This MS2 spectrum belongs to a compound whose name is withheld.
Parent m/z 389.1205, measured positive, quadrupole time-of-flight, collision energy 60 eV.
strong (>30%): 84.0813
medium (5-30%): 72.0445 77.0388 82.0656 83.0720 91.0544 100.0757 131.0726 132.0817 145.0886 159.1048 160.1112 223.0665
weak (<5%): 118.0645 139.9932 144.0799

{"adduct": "[M+H]+", "neutral_mass": "388.1127", "precursor_ion": "C16H25N2O5S2+", "fragments": "223.0665 C11H13NO2S+; 139.9932 C6H4O2S+; 100.0757 C5H10NO+; 84.0813 C5H10N+; 83.0720 C5H9N+; 82.0656 C5H8N+; 77.0388 C6H5+; 72.0445 C3H6NO+", "diagnostic_ions": "84.0813 = tetrahydropyridinium (piperidine type), 77.0388 = phenyl", "formula": "C16H24N2O5S2", "rdbe": "6", "groups": "alcohol; sulfonamide; benzene ring; piperidine; pyrrolidine", "name": "{1-[4-(piperidine-1-sulfonyl)benzenesulfonyl]pyrrolidin-3-yl}methanol", "smiles": "c1cc(S(=O)(=O)N2CCC(CO)C2)ccc1S(=O)(=O)N1CCCCC1"}
